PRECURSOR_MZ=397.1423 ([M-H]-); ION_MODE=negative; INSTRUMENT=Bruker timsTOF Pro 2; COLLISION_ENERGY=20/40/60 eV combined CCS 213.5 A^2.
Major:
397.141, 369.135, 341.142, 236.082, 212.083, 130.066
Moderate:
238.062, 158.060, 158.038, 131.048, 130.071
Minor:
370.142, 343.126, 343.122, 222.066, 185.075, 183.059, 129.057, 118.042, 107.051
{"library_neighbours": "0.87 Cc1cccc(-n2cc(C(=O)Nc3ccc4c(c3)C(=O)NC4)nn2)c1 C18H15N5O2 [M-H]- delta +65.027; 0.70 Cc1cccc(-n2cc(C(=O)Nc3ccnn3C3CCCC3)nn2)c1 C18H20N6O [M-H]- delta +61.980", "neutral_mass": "398.1491", "formula": "C22H18N6O2", "smiles": "Cc1cccc(-n2cc(C(=O)Nc3ccc(NC(=O)c4ccccc4)nc3)nn2)c1"}
